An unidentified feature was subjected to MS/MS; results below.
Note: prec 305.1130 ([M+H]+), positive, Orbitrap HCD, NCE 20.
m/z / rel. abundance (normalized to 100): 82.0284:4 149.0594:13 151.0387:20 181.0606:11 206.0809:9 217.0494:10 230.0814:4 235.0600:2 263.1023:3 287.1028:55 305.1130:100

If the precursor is [M+H]+, then M = 305.1130 - 1.0073 = 304.1057 Da.
5 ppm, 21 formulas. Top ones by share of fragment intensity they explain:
C13H18F2N2O2S +0.1 ppm, 100%
C15H16N2O5 -0.7 ppm, 100%
C7H18ClFN6O4 -1.6 ppm, 90%
C14H22FO2PS -1.6 ppm, 62%
C10H19F3N2O3S -3.7 ppm, 67%
Parsimony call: C15H16N2O5 (-0.7 ppm, RDBE 9) beats C13H18F2N2O2S, which covers the fragments equally but needs more heteroatom kinds.
Candidate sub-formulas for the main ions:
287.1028 C15H15N2O4+, loss of water (H2O)
263.1023 C13H15N2O4+, loss of C2H2O
151.0387 C8H7O3+, loss of C7H10N2O2
149.0594 C9H9O2+, loss of C6H8N2O3
These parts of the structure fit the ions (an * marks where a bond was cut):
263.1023 *c1ccc(OC)cc1Oc1cc(=O)n(C)c(=O)n1C
149.0594 *c1cc(OC)ccc1C(C)=O
Here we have 6-(2-acetyl-5-methoxyphenoxy)-1,3-dimethyl-2,4(1H,3H)-pyrimidinedione, C15H16N2O5, whose SMILES is COc1ccc(C(C)=O)c(Oc2cc(=O)n(C)c(=O)n2C)c1.
